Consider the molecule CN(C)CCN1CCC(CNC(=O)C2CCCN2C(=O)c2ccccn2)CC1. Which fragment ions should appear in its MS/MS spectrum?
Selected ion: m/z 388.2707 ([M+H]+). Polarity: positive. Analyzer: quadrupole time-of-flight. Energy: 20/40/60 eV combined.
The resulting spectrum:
+++, above 30% of base peak: [175.088	343.213	388.272]
++, 5-30%: [72.081	78.034	106.029]
+, below 5%: [70.065	124.113	151.124	203.082]
CCS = 189.3
